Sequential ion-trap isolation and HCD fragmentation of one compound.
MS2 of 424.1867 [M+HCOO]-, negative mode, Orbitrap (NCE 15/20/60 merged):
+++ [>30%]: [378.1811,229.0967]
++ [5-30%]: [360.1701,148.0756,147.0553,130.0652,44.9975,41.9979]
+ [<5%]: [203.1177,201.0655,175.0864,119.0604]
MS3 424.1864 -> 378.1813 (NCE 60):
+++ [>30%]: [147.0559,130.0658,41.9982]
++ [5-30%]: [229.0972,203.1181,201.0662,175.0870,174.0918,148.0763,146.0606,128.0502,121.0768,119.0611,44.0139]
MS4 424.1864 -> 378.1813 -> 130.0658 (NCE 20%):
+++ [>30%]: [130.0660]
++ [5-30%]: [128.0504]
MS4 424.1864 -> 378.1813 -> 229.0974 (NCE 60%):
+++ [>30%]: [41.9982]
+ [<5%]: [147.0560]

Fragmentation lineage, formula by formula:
C23H26N3O5- -(CH2O2)-> C22H24N3O3- -(C13H16N2O3)-> C9H8N-
C23H26N3O5- -(CH2O2)-> C22H24N3O3- -(C9H11NO)-> C13H13N2O2-
1. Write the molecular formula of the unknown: C22H25N3O3
2. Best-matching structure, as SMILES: O=C(NCc1cccc(NC(=O)C2CCC2)c1)NC1c2ccccc2CC1O
